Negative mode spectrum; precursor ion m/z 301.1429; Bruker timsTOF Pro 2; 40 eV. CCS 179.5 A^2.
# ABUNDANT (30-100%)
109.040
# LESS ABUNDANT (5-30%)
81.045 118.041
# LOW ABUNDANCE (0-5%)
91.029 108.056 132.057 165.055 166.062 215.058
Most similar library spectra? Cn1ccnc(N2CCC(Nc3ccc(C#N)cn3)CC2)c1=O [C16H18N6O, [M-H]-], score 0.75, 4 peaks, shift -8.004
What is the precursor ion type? [M-H]-
Calc. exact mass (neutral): 302.1491
Formulas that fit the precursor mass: C16H21F3O2 (+2.7 ppm), C14H18N6O2 (+3.5 ppm), C11H22N6O2S (-7.7 ppm), C9H18F4N6O (+7.8 ppm), C13H25F3O2S (-8.5 ppm); 28 CHNOPSFCl formulas within 10 ppm
Anyone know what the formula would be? C14H18N6O2
Which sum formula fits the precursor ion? C14H17N6O2-
In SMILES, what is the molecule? Cc1cc(C(=O)N2CCN(C)C(c3ncc[nH]3)C2)nc(O)n1
